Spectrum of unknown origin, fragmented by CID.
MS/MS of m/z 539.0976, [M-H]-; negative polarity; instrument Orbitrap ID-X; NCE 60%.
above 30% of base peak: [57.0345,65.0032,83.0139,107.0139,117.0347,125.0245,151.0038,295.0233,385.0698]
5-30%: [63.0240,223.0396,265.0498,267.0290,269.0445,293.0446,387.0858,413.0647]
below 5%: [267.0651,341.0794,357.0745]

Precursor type [M-H]-; M(neutral) = 539.0976 + 1.0073 = 540.1049 Da.
Filtering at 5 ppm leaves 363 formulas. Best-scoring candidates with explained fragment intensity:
C25H21ClN4O8 +0.2 ppm, 100%
C22H24N2O12S -0.2 ppm, 100%
C24H21N4O9P +0.5 ppm, 100%
C30H20O10 -1.4 ppm, 100%
Tie-break: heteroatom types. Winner C30H20O10 (-1.4 ppm, RDBE 21); runner-up C25H21ClN4O8 needs more element kinds.
Main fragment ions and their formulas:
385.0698 C23H13O6-, loss of C7H6O4
151.0038 C7H3O4-, loss of C23H16O6; flavonoid A-ring RDA ion (1,3A-)
125.0245 C6H5O3-, loss of C24H14O7
117.0347 C8H5O-, loss of C22H14O9
107.0139 C6H3O2-, loss of C24H16O8
Structural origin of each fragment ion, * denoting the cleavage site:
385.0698 *C(c1ccc(O)cc1)C(*)c1c(O)cc(O)c2c(=O)cc(-c3ccc(O)cc3)oc12
151.0038 *Oc1cc(O)cc(O)c1C(*)=O
125.0245 *Oc1cc(O)cc(O)c1*
107.0139 *c1cc(O)cc(O)c1*
Everything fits Volkensiflavone, C30H20O10, SMILES O=C1c2c(O)cc(O)cc2OC(c2ccc(O)cc2)C1c1c(O)cc(O)c2c(=O)cc(-c3ccc(O)cc3)oc12.
Be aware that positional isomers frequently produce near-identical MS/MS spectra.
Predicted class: Phenylpropanoids and polyketides > Flavonoids > Biflavonoids and polyflavonoids
Occurs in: Garcinia multiflora, Garcinia macrophylla and 22 more
